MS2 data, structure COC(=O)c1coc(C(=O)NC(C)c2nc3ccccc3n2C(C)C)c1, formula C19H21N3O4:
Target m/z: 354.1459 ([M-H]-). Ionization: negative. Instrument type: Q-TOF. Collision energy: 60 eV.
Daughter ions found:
TALL [>30%]	117.0449
MEDIUM [5-30%]	125.0236 142.0418 143.0598 180.0673
SHORT [<5%]	65.0026 118.0438 143.0673
CCS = 193.0
